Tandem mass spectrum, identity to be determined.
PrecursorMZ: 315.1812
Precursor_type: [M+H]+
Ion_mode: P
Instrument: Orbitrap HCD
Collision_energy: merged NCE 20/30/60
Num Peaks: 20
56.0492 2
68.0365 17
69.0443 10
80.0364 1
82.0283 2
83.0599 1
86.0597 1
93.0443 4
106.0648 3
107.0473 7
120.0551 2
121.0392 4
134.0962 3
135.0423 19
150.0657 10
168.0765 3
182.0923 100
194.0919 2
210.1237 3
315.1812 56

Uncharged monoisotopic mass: 314.1743. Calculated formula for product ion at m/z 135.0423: C6H5N3O+. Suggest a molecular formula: C17H22N4O2. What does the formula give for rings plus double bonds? 9. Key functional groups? methoxy, aniline nitrogen, pyridine, pyrimidine. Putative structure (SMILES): COCc1nc(OC)cc(N2CC(C)(C)C2c2cccnc2)n1.
